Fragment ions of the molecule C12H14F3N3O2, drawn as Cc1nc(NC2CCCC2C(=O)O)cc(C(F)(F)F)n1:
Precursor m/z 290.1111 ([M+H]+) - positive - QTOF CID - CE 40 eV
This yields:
{"ions": [[95.0496,7,"C6H7O+"],[137.0326,2],[158.0532,7],[178.0593,16,"C6H7F3N3+"],[184.0324,31],[203.0797,3,"C9H10F3N2+"],[204.0388,100,"C7H5F3N3O+"],[244.1058,7,"C11H13F3N3+"]]}
Collision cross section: 163.2
